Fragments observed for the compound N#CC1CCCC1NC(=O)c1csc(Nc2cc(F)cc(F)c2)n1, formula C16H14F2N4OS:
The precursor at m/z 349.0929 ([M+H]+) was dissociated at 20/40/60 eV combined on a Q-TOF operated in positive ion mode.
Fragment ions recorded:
big peaks, > 30 %: 239.0091 349.0935. mid-size peaks, 5–30 %: 113.0200 126.0154 140.0311 169.9878 170.9953 184.0033 211.0141 257.0194. small peaks, ≤ 5 %: 144.9920 238.0251 256.0354.
CCS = 184.2
